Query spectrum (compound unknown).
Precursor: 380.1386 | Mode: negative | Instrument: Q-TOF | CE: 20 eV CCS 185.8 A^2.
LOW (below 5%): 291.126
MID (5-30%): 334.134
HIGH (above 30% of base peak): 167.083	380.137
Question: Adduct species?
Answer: [M+HCOO]-
Question: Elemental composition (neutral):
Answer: C17H22ClN3O2
Question: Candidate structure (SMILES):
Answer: NC(=O)NC1(C(=O)N2CCc3c(Cl)cccc3C2)CCCCC1
